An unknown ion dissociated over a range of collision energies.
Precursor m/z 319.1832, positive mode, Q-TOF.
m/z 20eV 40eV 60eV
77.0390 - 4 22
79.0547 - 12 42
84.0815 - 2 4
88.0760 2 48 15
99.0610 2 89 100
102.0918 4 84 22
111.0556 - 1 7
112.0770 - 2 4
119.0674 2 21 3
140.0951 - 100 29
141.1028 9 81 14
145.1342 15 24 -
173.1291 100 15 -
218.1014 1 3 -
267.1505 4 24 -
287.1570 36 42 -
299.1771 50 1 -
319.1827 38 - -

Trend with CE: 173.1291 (C8H17N2O2+) dominant early, 99.0610 (C6H8F+) dominant late.
1. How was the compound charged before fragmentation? [M+H]+
2. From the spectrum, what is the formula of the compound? C15H24F2N2O3
3. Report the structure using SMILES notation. N1(C(=O)C2CCC(F)(F)CC2)CCCN(CCOC)C(=O)C1
